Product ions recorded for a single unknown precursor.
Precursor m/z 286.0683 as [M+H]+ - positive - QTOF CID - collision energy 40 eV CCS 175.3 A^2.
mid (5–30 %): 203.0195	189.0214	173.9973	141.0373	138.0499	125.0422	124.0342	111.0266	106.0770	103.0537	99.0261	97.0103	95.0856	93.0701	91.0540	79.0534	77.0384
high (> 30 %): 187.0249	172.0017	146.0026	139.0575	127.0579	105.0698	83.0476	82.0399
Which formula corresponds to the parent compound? C11H15N3O2S2. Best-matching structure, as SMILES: CC(C)(C)c1ccc(S(=O)(=O)Nc2cn[nH]c2)s1.
